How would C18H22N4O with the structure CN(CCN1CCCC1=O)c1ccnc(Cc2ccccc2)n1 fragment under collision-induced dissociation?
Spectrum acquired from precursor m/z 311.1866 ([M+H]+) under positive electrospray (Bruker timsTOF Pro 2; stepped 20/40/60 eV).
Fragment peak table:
ms2:
  69.0339: 9  # C4H5O+
  84.0811: 8  # C5H10N+
  91.0548: 2  # C7H7+
  112.0765: 72  # C6H10NO+
  198.1032: 4  # C12H12N3+
  200.1188: 18  # C12H14N3+
  226.1340: 5  # C14H16N3+
  311.1869: 100  # C18H23N4O+
CCS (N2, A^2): 179.5
